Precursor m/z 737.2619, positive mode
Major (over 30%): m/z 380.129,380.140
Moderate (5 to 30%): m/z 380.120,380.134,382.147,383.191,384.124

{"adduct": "[2M+Na]+", "neutral_mass": "357.1376", "formula": "C20H20FNO4", "instrument": "Bruker timsTOF Pro 2", "collision_energy": "20 eV", "ccs": "280.2"}
